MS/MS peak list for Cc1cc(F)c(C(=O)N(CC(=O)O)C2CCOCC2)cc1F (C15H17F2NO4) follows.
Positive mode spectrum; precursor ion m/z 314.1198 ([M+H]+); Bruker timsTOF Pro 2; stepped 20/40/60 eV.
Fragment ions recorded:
(85.0658 2)
(101.0207 4)
(107.0298 3)
(127.0363 27)
(155.0314 100)
(184.0574 5)
(212.0525 4)
(230.0629 14)
